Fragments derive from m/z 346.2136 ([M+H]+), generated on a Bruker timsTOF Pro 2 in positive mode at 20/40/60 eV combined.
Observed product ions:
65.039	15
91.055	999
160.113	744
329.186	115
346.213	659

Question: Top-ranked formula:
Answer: C19H27N3O3
Question: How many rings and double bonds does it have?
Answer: 8
Question: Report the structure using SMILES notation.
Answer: NC(=O)C1(CNC(=O)C2CCCN2Cc2ccccc2)CCOCC1
Question: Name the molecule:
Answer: 1-benzyl-N-[(4-carbamoyloxan-4-yl)methyl]pyrrolidine-2-carboxamide
